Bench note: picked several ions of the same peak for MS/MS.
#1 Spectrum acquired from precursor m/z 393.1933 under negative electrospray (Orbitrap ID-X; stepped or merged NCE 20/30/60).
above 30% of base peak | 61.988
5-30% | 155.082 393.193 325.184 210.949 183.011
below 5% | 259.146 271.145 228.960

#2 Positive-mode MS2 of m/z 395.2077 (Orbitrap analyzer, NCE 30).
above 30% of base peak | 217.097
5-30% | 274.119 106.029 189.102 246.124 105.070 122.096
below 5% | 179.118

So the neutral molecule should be 394.2006 from 393.1933 as [M-H]-, 394.2004 from 395.2077 as [M+H]+.
1. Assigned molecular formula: C22H26N4O3
2. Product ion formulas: from the [M-H]- precursor, 271.145 C16H19N2O2-, 259.146 C15H19N2O2-
3. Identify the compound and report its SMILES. O=C(CNC(=O)C1CCCN(C(=O)c2ccncc2)C1)NCCc1ccccc1
